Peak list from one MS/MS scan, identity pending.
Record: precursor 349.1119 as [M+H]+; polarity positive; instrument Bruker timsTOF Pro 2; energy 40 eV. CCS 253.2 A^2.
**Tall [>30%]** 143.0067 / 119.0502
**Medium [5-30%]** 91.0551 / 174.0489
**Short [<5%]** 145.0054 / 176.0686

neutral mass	348.1041
formula	C18H18ClFN2O2
rdbe	10
smiles	Cc1cccc(C(=O)NCC(=O)N(C)Cc2c(F)cccc2Cl)c1
